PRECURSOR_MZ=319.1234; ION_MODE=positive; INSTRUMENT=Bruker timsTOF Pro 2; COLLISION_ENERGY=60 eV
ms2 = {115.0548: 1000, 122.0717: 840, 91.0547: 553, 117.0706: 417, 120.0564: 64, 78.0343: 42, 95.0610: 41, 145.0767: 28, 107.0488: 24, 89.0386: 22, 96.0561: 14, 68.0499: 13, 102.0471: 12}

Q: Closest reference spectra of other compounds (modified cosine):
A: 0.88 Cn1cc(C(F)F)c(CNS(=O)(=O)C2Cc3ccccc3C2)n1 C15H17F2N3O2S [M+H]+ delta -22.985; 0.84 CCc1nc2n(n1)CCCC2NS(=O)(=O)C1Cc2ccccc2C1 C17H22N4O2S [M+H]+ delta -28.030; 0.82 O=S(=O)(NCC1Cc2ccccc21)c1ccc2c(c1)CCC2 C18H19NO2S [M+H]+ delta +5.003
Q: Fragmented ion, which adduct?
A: [M+H]+
Q: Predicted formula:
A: C15H18N4O2S
Q: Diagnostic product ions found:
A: 91.0547 = benzyl/tropylium
Q: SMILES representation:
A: O=S(=O)(NC1CCCn2ncnc21)c1ccc2c(c1)CCC2
